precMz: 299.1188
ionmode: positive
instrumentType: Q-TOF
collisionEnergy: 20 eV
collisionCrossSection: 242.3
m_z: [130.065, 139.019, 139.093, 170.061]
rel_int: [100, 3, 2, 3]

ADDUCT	[M+H]+
FORMULA	C17H15FN2O2
PRECURSOR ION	C17H16FN2O2+
SMILES	CN(Cc1cccc2[nH]ccc12)C(=O)c1cc(F)ccc1O
